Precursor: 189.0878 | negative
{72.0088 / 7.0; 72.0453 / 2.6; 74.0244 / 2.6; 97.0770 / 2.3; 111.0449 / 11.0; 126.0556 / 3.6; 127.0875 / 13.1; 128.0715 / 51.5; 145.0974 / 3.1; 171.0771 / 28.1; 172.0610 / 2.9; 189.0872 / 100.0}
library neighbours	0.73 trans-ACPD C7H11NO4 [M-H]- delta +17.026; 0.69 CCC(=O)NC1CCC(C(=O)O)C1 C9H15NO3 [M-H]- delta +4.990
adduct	[M-H]-
candidate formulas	C7H14N2O4 (-1.5 ppm)
formula	C7H14N2O4
neutral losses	H2O (water) to 171.0771, CO2 (carbon dioxide) to 145.0974
diagnostic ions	74.0244 = glycinate
class	Organic acids and derivatives / Carboxylic acids and derivatives
np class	Amino acids and Peptides / Small peptides
groups	carboxylic acid, primary amine
smiles	NC(CCCC(N)C(=O)O)C(=O)O
name	2,6-Diaminopimelic acid
instrument	Orbitrap ID-X, MSn scans merged into one pseudo-MS2
collision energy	stepped or merged NCE 20/30/40/60
